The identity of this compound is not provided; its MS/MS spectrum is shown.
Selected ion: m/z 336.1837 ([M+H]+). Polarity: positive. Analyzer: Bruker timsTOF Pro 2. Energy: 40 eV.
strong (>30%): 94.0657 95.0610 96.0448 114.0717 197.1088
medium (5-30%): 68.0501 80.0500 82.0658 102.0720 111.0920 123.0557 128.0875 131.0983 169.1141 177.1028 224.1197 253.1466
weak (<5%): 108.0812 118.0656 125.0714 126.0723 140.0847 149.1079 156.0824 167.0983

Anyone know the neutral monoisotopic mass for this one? 335.1758. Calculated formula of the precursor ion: C16H23FN5O2+. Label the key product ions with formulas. 197.1088 C10H14FN2O+, 114.0717 C6H9FN+, 102.0720 C5H9FN+, 96.0448 C5H6NO+, 82.0658 C5H8N+. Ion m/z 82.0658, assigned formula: C5H8N+. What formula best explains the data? C16H22FN5O2. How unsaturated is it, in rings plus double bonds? 8. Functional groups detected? amide, tertiary amine, pyrrolidine, pyrazole. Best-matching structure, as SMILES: Cc1cc(CN2CC(F)CC2CNC(=O)Cc2cnn(C)c2)on1.
